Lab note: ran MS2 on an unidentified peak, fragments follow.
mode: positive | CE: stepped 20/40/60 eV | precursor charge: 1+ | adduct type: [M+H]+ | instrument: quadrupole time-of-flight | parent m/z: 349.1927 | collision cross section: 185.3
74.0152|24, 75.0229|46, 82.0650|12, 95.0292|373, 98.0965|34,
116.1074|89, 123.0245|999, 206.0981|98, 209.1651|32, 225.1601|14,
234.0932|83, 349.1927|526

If [M+H]+ is correct, the neutral compound is 349.1927 - 1.0073 = 348.1854 Da.
Formula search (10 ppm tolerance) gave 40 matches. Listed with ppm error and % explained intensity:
C12H25FN8OS -0.5 ppm, 95%
C19H25FN2O3 +1.4 ppm, 100%
C12H22F2N8O2 +5.9 ppm, 95%
C15H21FN8O +9.2 ppm, 100%
C19H25FN2O3 and C15H21FN8O tie on the fragments. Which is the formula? C19H25FN2O3 (+1.4 ppm, RDBE 8).
Formulas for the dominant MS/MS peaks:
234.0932 C13H13FNO2+, loss of C6H13NO
206.0981 C12H13FNO+, loss of C7H13NO2
123.0245 C7H4FO+, loss of C12H22N2O2
116.1074 C6H14NO+, loss of C13H12FNO2
98.0965 C6H12N+, loss of C13H14FNO3
95.0292 C6H4F+, loss of C13H22N2O3
75.0229 C6H3+, loss of C13H23FN2O3
So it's CC1CN(C(=O)C2CCN(C(=O)c3ccc(F)cc3)CC2)CC(C)O1, which fits C19H25FN2O3.
